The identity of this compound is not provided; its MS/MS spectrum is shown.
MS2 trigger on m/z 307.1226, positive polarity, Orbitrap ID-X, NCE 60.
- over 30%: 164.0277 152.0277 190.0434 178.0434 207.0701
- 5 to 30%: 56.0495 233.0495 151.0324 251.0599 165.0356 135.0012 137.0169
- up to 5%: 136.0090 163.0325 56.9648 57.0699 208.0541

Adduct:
[M+H]+
Exact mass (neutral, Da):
306.1150
Parent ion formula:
C14H19N4O2S+
Annotate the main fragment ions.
251.0599 C10H11N4O2S+, 233.0495 C10H9N4OS+, 207.0701 C9H11N4S+, 190.0434 C9H8N3S+, 178.0434 C8H8N3S+, 164.0277 C7H6N3S+, 152.0277 C6H6N3S+, 56.0495 C3H6N+
Formula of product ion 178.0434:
C8H8N3S+
Mass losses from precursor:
C4H8 (butene) to 251.0599; C5H8O2 (C5H8O2 (Boc group as isobutene + CO2)) to 207.0701
Formula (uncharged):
C14H18N4O2S
What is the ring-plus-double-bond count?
8
What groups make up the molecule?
aniline nitrogen; carbamate; thiophene; pyrimidine
Inferred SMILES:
CC(C)(C)OC(=O)NC1CN(c2ncnc3ccsc23)C1
